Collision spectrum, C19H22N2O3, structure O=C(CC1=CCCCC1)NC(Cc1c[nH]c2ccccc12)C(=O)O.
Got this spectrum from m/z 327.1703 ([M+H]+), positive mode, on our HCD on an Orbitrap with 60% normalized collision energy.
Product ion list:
STRONG, >30%: m/z 67.0542 [C5H7+] / 95.0855 [C7H11+] / 118.0651 [C8H8N+] / 132.0808 [C9H10N+] / 146.0601
MEDIUM, 5-30%: m/z 55.0542 [C4H7+] / 81.0698 [C6H9+] / 93.0698 [C7H9+] / 115.0543 [C9H7+] / 130.0652 [C9H8N+] / 142.0652 [C10H8N+] / 143.0731 [C10H9N+] / 144.0809 [C10H10N+] / 159.0918 [C10H11N2+] / 170.0603 [C11H8NO+] / 188.0709 [C11H10NO2+]
WEAK, <5%: m/z 55.0178 [C3H3O+] / 117.0574 [C8H7N+] / 117.0699 / 160.0759 [C10H10NO+]
